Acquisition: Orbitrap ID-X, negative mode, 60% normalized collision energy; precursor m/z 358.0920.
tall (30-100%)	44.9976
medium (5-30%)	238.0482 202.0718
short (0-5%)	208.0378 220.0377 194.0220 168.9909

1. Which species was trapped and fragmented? [M+HCOO]-
2. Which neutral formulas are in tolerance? C12H16ClN5O3 (-1.2 ppm), C17H15NO5 (-3.9 ppm), C21H15NS (+4.1 ppm); 28 CHNOPSFCl formulas within 5 ppm
3. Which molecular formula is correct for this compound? C12H16ClN5O3
4. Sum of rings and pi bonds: 7
5. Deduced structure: OCC(O)Cn1cnc(Cl)c2nc(N3CCOCC3)nc1-2
6. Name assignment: 3-[6-chloro-8-(4-morpholinyl)-3H-purin-3-yl]-1,2-propanediol
